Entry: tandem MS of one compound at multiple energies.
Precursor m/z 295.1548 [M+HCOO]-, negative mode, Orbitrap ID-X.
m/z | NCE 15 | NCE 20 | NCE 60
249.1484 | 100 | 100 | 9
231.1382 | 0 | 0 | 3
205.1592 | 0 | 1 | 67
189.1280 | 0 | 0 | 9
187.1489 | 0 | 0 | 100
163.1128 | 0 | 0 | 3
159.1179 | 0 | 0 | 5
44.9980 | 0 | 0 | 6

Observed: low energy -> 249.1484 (C15H21O3-) base peak; high energy -> 187.1489 (C14H19-) base peak.
formula: C15H22O3
smiles: CC1CCC2C(C(=O)O)=CC3(O)CC(C)(C)CC123
